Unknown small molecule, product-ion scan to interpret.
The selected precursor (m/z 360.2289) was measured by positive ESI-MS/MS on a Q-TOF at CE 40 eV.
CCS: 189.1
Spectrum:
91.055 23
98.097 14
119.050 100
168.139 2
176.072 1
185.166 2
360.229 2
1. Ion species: [M+H]+
2. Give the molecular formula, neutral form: C20H29N3O3
3. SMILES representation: Cc1ccccc1C(=O)NCC(=O)NC1CCN(CC2CCOC2)CC1
